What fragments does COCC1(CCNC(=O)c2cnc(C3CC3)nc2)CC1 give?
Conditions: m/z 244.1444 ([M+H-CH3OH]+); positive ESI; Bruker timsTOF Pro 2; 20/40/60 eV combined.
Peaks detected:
Tall (above 30% of base peak)	119.061 [C7H7N2+]	147.055 [C8H7N2O+]
Medium (5-30%)	79.054 [C6H7+]	81.070 [C6H9+]	92.050 [C6H6N+]	164.082 [C8H10N3O+]	244.145 [C14H18N3O+]
Short (below 5%)	93.044 [C5H5N2+]	118.052 [C7H6N2+]	176.078
CCS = 160.5
